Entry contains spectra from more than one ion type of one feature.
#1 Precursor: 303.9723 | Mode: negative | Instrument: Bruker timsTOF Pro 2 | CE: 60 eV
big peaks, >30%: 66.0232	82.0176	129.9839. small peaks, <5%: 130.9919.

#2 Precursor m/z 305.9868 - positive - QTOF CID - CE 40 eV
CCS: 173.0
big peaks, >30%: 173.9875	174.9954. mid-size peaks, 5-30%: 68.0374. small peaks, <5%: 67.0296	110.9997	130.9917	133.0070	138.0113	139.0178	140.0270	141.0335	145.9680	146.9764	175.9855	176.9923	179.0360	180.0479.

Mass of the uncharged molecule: 304.9796 from 303.9723 as [M-H]-, 304.9795 from 305.9868 as [M+H]+.
FORMULA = C10H9Cl2N3O2S
FRAGMENTS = from the [M+H]+ precursor, 173.9875 C7H6Cl2N+, 145.9680 C6H4Cl2+, 130.9917 C3H3N2O2S+, 68.0374 C3H4N2+
SMILES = CN(c1cc(Cl)cc(Cl)c1)S(=O)(=O)c1cn[nH]c1
NAME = N-(3,5-dichlorophenyl)-N-methyl-1H-pyrazole-4-sulfonamide
